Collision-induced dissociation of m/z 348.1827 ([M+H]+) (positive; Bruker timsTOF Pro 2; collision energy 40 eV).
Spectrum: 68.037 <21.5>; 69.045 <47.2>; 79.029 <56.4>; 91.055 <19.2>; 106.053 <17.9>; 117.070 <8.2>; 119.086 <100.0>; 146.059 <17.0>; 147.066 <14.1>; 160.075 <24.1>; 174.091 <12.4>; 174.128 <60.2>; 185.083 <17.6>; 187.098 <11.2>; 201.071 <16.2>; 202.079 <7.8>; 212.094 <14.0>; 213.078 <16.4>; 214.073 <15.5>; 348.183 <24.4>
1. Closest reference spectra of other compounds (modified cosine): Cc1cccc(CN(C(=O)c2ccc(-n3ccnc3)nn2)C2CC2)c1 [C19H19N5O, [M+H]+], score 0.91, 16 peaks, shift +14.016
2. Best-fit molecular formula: C20H21N5O
3. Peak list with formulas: 174.128 C12H16N+, 160.075 C10H10NO+, 119.086 C9H11+, 79.029 C4H3N2+, 69.045 C3H5N2+
4. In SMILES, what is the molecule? CCc1ccc(CN(C(=O)c2ccc(-n3ccnc3)nn2)C2CC2)cc1
